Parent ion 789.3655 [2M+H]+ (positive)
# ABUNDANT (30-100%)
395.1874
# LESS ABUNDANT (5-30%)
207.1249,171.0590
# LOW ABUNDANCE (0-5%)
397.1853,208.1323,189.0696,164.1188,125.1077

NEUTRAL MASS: 394.1787
FORMULA: C17H26N6O3S
PRECURSOR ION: C34H53N12O6S2+
FRAGMENTS: 207.1249 C10H15N4O+; 171.0590 C7H11N2OS+
SMILES: CCn1nccc1N1CCCC(NS(=O)(=O)c2cn(CC(C)C)cn2)C1=O
NAME: N-[1-(1-ethyl-1H-pyrazol-5-yl)-2-oxopiperidin-3-yl]-1-(2-methylpropyl)-1H-imidazole-4-sulfonamide
INSTRUMENT: Bruker timsTOF Pro 2
COLLISION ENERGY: 20/40/60 eV combined
CCS: 261.4
